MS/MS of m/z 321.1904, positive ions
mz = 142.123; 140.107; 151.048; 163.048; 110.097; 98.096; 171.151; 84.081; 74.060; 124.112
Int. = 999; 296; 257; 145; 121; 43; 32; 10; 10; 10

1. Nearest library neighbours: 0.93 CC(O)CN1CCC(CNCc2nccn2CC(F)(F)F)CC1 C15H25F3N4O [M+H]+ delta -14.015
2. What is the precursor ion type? [M+H]+
3. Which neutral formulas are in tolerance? C9H21FN10O2 (-0.5 ppm), C14H23F3N4O (+2.3 ppm), C11H25ClN8O (-2.7 ppm), C19H28O2S (+6.6 ppm); 20 CHNOPSFCl formulas within 10 ppm
4. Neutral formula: C14H23F3N4O
5. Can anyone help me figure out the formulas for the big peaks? 151.048 C5H6F3N2+, 142.123 C8H16NO+, 140.107 C8H14NO+
6. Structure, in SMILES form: OCCN1CCC(CNCc2nccn2CC(F)(F)F)CC1
7. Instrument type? Bruker timsTOF Pro 2
8. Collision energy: 40 eV
9. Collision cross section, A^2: 165.3
